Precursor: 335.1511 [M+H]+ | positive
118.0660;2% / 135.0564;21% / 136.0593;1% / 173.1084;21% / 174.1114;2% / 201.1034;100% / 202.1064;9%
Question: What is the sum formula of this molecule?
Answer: C19H18N4O2
Question: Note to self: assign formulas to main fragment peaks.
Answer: 201.1034 C12H13N2O+; 173.1084 C11H13N2+; 135.0564 C7H7N2O+
Question: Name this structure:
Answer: (4R,5S)-4-[(1,3-benzoxazol-2-yl)amino]-1-cyclopropyl-5-(pyridin-3-yl)pyrrolidin-2-one
Question: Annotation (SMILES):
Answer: O=C1CC(Nc2nc3ccccc3o2)C(c2cccnc2)N1C1CC1
Question: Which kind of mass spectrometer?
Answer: Bruker timsTOF Pro 2
Question: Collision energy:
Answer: 20 eV
Question: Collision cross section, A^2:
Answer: 185.1
